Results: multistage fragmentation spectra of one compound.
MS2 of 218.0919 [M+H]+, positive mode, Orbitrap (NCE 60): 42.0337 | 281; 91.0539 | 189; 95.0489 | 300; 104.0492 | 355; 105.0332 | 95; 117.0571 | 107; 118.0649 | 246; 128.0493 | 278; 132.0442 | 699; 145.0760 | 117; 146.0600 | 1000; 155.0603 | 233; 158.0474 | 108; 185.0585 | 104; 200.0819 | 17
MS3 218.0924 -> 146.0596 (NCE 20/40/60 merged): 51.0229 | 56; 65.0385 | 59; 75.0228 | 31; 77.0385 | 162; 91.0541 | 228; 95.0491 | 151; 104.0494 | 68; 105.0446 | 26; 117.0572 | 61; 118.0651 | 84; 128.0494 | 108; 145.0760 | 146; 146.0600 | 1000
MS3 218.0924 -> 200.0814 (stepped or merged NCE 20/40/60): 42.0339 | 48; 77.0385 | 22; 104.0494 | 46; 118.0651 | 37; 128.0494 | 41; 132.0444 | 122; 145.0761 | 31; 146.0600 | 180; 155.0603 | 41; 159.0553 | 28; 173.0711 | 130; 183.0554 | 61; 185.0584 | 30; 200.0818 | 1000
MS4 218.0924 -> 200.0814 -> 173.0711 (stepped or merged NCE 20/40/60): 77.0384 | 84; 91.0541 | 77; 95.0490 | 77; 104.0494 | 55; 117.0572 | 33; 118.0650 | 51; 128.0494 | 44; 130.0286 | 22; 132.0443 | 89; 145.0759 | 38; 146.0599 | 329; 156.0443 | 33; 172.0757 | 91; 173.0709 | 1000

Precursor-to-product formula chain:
C11H12N3O2+ -(H2O)-> C11H10N3O+ -(CHN)-> C10H9N2O+
FORMULA	C11H11N3O2
SMILES	Cn1cc(Nc2ccccc2)c(C(=O)O)n1
